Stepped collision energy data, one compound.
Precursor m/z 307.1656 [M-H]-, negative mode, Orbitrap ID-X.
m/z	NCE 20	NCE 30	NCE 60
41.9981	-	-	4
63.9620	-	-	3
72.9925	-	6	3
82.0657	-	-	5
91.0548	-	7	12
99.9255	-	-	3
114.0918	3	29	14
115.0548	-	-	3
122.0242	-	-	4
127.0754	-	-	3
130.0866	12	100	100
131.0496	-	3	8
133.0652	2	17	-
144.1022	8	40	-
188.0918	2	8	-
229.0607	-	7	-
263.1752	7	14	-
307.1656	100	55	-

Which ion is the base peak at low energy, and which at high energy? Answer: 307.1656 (C16H23N2O4-) and 130.0866 (C6H12NO2-), respectively.
Question: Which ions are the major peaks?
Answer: 263.1752 C15H23N2O2-; 144.1022 C7H14NO2-; 133.0652 C9H9O-; 130.0866 C6H12NO2-; 114.0918 C6H12NO-; 91.0548 C7H7-
Question: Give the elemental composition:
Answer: C16H24N2O4
Question: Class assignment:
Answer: Peptidomimetics / Hybrid peptides
Question: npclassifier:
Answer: Amino acids and Peptides > Small peptides
Question: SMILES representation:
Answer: CC(C)CC(NC(=O)C(O)C(N)Cc1ccccc1)C(=O)O
Question: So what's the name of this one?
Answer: Bestatin
